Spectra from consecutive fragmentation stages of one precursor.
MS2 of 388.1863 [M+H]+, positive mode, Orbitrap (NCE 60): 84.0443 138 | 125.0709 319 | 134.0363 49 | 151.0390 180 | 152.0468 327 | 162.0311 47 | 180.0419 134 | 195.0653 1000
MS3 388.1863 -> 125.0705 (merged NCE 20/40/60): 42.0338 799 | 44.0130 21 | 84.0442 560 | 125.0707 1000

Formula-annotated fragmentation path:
C20H26N3O5+ -(C14H17NO4)-> C6H9N2O+
- Predicted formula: C20H25N3O5
- Please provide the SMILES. COc1ccc(C(=O)N2CCC(Oc3cc(C)nc(C)n3)C2)c(OC)c1OC
- Exam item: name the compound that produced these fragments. 2,4-dimethyl-6-{[1-(2,3,4-trimethoxybenzoyl)pyrrolidin-3-yl]oxy}pyrimidine
